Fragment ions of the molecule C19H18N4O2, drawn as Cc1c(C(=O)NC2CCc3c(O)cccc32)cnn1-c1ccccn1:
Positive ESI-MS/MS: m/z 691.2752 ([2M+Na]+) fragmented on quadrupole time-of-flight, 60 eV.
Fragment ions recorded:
<mz>144.114 175.112 217.136 245.131 357.132</mz>
<RelativeIntensity>9.5 100.0 8.4 6.9 38.7</RelativeIntensity>
<assignment>"" "" "" "" "C19H18N4NaO2+"</assignment>
CCS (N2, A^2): 250.9
